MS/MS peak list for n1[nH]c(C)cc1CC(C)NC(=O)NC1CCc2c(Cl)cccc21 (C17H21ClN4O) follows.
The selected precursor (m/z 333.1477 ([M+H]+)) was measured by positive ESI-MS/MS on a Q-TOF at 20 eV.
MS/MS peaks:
Dominant (over 30%): 140.119 [C7H14N3+] 166.099 123.093 [C7H11N2+]
Intermediate (5 to 30%): 151.032 [C9H8Cl+] 183.125 [C8H15N4O+]
Minor (up to 5%): 333.148 [C17H22ClN4O+]
Collision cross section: 179.7
